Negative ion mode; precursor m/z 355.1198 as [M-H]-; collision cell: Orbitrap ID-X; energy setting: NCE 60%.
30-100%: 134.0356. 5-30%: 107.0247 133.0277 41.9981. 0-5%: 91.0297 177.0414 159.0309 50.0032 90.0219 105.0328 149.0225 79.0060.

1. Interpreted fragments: 177.0414 C7H5N4O2-, 134.0356 C6H4N3O-, 133.0277 C6H3N3O-, 41.9981 CNO-
2. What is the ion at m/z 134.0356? C6H4N3O-
3. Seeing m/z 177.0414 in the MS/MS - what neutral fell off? C14H10
4. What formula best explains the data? C21H16N4O2
5. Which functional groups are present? amide, benzene ring, pyridine, imidazole
6. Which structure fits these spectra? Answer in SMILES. O=C(c1ccc2[nH]c(=O)[nH]c2n1)N1Cc2ccccc2-c2ccccc2C1
